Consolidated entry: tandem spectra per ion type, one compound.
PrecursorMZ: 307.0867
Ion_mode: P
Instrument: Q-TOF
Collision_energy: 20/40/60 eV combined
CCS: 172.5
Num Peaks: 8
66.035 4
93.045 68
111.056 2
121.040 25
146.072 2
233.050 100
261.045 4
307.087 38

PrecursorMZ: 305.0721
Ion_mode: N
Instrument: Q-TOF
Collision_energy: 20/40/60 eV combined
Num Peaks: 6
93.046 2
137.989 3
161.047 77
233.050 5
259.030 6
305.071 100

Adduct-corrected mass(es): 306.0794 from 307.0867 as [M+H]+; 306.0794 from 305.0721 as [M-H]-.
Q: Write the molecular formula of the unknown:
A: C13H14N4O3S
Q: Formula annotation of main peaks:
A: from the [M+H]+ precursor, 261.045 C11H9N4O2S+; 233.050 C10H9N4OS+; 121.040 C6H5N2O+; 93.045 C5H5N2+
Q: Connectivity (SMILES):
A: CCOC(=O)Cc1csc(NC(=O)c2cnc(C)cn2)n1
Q: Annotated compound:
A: ethyl 2-[2-(5-methylpyrazine-2-amido)-1,3-thiazol-4-yl]acetate
